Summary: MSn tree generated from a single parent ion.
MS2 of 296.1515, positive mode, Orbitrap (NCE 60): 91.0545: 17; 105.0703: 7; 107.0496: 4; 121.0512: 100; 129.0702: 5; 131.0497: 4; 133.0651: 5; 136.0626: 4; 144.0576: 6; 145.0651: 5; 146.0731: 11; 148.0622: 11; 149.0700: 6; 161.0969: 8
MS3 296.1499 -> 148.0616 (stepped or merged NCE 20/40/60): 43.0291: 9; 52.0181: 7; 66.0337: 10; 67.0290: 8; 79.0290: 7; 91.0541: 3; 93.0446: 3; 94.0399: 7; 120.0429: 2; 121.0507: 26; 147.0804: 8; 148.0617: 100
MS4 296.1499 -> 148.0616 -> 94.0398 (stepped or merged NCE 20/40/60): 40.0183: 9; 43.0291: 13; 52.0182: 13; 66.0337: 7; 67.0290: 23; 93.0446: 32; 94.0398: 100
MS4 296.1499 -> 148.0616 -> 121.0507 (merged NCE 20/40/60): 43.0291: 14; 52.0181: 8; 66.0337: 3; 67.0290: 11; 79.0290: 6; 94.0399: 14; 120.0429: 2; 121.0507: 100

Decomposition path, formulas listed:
C16H18N5O+ -(C10H12O)-> C6H6N5+ -(C2H2N2)-> C4H4N3+
C16H18N5O+ -(C10H12O)-> C6H6N5+ -(CHN)-> C5H5N4+
adduct: [M+H]+
formula: C16H17N5O
smiles: COc1ccc(C2CCCN2c2ccc3nncn3n2)cc1
